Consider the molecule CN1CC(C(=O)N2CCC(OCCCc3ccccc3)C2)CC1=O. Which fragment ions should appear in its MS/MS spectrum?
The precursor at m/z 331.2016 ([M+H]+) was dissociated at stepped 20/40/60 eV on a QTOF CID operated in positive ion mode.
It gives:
70.0655/4.0 "C4H8N+"
91.0546/27.7 "C7H7+"
98.0603/3.0 "C5H8NO+"
206.1546/8.0 "C13H20NO+"
260.1651/11.4 "C16H22NO2+"
288.1602/100.0 "C17H22NO3+"
331.2023/76.5 "C19H27N2O3+"
CCS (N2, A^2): 174.0
